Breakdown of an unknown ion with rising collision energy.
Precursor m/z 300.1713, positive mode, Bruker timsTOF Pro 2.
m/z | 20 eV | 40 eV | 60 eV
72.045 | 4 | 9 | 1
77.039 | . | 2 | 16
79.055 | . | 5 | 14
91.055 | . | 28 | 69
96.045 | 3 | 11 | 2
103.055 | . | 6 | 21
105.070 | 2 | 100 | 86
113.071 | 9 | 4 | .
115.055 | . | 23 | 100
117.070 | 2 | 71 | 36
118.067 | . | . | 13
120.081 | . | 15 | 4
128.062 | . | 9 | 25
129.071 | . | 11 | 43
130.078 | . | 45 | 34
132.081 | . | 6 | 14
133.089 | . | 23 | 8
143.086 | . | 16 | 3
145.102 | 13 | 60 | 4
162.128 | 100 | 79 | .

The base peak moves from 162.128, C11H16N+, at the lowest energy to 115.055, C9H7+, at the highest.
Which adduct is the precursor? [M+H]+. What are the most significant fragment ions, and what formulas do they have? 162.128 C11H16N+; 145.102 C11H13+; 143.086 C11H11+; 133.089 C9H11N+; 132.081 C9H10N+; 130.078 C10H10+; 129.071 C10H9+; 128.062 C10H8+. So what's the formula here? C17H21N3O2. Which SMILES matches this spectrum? Cc1ccccc1C1(CNC(=O)Nc2c(C)noc2C)CC1. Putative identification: 1-(3,5-dimethyl-1,2-oxazol-4-yl)-3-{[1-(2-methylphenyl)cyclopropyl]methyl}urea.
